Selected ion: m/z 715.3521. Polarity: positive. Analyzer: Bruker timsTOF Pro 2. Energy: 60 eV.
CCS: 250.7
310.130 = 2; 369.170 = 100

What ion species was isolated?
[2M+Na]+
Predicted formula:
C18H23FN4O2
